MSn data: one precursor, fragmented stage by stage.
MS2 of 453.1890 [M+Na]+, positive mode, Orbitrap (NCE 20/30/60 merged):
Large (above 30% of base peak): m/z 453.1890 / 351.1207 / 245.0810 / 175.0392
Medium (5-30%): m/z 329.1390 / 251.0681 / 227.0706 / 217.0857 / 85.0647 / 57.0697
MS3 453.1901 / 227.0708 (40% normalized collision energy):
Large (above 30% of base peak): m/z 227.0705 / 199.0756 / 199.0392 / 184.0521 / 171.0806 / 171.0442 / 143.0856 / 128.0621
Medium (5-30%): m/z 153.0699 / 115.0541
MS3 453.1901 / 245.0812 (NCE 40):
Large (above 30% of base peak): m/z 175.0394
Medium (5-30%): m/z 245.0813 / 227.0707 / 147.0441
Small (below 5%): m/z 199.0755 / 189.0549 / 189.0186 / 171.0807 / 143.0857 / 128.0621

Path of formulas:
C24H30NaO7+, minus C10H19NaO4 gives C14H11O3+
C24H30NaO7+, minus C10H17NaO3 gives C14H13O4+
Write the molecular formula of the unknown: C24H30O7. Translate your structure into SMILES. CC(C)CC(=O)OC1c2c(ccc3ccc(=O)oc23)OC(C)(C)C1OC(=O)CC(C)C.
